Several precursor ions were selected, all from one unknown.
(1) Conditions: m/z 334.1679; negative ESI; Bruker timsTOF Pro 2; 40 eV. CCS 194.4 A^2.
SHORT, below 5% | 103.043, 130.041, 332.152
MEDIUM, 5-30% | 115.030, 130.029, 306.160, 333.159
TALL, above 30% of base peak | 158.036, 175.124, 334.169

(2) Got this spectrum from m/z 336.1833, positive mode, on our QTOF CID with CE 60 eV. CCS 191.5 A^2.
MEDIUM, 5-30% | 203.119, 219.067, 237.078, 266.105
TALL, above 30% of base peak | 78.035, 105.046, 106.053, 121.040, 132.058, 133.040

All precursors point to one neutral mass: 335.1752 from 334.1679 as [M-H]-, 335.1760 from 336.1833 as [M+H]+.
{"formula": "C19H21N5O", "fragments": "from the [M+H]+ precursor, 133.040 C7H5N2O+; 132.058 C7H6N3+; 106.053 C6H6N2+; 105.046 C6H5N2+; 78.035 C5H4N+", "smiles": "CC1CCN(c2ccc(C(=O)Nc3ccc4[nH]ncc4c3)cn2)CC1"}
